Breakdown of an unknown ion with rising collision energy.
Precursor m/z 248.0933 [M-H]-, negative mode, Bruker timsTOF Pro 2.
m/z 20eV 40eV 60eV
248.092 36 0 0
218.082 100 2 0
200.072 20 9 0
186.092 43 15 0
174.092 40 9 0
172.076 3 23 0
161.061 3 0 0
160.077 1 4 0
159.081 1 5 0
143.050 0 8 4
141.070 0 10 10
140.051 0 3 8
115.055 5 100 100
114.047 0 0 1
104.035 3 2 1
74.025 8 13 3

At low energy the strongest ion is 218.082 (C12H12NO3-), but at high energy 115.055 (C9H7-) outgrows it.
Top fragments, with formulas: 218.082 C12H12NO3-; 200.072 C12H10NO2-; 186.092 C12H12NO-; 174.092 C11H12NO-; 172.076 C11H10NO-; 115.055 C9H7-; 74.025 C2H4NO2-. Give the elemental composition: C13H15NO4. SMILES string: C1c2ccccc2CC1C(=O)NC(CO)C(=O)O.
